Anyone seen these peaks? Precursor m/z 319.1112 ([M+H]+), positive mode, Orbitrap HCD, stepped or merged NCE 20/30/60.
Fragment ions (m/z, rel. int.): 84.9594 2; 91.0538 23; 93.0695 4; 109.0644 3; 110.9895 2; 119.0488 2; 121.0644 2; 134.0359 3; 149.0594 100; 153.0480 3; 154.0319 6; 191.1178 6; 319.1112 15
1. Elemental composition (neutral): C16H18N2O3S
2. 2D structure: COc1c(C)cccc1C(=O)NCCNC(=O)c1cccs1
